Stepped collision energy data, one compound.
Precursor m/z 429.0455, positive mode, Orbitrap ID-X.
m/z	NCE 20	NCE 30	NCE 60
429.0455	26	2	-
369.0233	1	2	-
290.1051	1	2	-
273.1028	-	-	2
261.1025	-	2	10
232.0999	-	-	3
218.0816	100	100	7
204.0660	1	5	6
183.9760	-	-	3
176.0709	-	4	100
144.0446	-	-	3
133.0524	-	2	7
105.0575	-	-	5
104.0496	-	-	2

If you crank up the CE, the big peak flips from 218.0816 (C12H12NO3+) to 176.0709 (C10H10NO2+).
How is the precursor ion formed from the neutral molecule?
[M+H]+
Formula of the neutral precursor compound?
C20H17BrN2O4
2D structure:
COC(=O)c1cc(OCC(=O)Nc2ccc(Br)cc2)c2cc(C)ccc2n1
